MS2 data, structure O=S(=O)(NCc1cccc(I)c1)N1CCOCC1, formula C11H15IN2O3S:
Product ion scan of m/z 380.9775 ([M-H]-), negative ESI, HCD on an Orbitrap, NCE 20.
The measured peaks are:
380.976 999 <C11H14IN2O3S->
150.022 36
126.904 681
86.060 27
64.969 39
